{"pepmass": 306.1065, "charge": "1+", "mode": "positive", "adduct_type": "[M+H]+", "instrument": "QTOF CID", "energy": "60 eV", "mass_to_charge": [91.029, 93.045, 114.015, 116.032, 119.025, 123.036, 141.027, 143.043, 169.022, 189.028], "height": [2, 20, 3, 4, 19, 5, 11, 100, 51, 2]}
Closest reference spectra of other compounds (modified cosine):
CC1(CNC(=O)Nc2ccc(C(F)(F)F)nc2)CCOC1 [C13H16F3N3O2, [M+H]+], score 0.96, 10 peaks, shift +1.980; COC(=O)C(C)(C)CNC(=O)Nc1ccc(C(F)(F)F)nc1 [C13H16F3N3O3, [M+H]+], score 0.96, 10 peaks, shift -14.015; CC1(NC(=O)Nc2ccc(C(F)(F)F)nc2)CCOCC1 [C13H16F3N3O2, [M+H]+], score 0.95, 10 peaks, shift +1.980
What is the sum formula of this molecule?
C12H14F3N3O3
Groups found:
alcohol, urea, pyridine, trifluoromethyl
Proposed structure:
O=C(Nc1ccc(C(F)(F)F)nc1)NC1(CO)CCOC1
